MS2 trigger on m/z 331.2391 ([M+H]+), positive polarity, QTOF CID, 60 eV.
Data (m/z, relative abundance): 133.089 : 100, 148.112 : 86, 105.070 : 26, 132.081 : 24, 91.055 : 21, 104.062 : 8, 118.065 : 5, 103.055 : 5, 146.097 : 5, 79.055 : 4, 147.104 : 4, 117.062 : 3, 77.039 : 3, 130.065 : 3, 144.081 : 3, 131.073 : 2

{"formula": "C20H30N2O2", "smiles": "C1CN(C(=O)C(Cc2ccccc2)N(C)C)CC12CC(OCC)C2"}
